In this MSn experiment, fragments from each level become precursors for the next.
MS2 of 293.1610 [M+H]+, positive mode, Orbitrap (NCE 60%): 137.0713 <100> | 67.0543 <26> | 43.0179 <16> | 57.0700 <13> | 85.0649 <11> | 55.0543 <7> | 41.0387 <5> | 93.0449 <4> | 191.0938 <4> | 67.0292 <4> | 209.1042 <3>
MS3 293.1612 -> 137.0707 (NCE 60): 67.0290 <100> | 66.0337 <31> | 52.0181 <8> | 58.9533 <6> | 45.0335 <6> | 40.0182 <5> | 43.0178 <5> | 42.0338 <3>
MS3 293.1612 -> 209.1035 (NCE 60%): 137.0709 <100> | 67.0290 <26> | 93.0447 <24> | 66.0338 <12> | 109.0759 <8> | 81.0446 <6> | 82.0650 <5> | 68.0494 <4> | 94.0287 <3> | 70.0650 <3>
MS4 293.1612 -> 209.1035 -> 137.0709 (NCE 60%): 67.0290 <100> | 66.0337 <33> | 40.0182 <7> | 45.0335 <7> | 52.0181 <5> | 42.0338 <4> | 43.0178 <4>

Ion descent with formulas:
C14H21N4O3+ -(C5H8O)-> C9H13N4O2+
{"formula": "C14H20N4O3", "smiles": "C1COCCN1c1cc(C(=O)NCC2CCCO2)ncn1"}
